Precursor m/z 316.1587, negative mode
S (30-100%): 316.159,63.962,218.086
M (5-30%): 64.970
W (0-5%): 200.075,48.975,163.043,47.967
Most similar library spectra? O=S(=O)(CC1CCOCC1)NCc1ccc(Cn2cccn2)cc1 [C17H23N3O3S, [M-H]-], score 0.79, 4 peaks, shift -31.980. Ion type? [M-H]-. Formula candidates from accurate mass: C18H24ClN3 (+0.3 ppm), C15H27NO4S (-0.3 ppm), C8H22ClF2N9 (+1.6 ppm), C14H25FN3O2P (-2.7 ppm), C16H23N5S (-4.5 ppm); 12 CHNOPSFCl formulas within 5 ppm. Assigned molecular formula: C15H27NO4S. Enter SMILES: O=S(=O)(CCC1CCOC1)NC1CCCC12CCOCC2. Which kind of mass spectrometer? Orbitrap ID-X, MSn scans merged into one pseudo-MS2. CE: merged NCE 20/40/45/60.
